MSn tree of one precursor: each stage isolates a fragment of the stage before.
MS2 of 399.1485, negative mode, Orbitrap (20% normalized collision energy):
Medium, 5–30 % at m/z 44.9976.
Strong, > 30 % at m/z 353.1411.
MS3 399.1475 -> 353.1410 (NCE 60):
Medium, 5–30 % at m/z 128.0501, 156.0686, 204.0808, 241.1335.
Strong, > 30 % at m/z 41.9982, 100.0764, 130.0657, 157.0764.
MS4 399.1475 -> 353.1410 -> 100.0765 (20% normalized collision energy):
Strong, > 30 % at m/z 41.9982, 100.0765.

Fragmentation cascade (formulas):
C22H24ClN2O3- -(CH2O2)-> C21H22ClN2O- -(C16H12ClN)-> C5H10NO-
Q: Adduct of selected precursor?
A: [M+HCOO]-
Q: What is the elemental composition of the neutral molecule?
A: C21H23ClN2O
Q: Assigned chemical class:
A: Indoles and derivatives / Indoles
Q: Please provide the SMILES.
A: CC(C)CC(=O)NCC(c1ccccc1Cl)c1c[nH]c2ccccc12
Q: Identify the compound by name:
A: N-[2-(2-chlorophenyl)-2-(1H-indol-3-yl)ethyl]-3-methylbutanamide
